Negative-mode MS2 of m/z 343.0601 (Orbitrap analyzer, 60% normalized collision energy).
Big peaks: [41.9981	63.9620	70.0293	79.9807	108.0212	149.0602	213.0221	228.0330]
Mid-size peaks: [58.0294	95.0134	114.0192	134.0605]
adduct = [M-H]-
neutral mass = 344.0678
formula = C13H16N2O7S
smiles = NC(=O)CC(NS(=O)(=O)c1ccc2c(c1)OCCCO2)C(=O)O
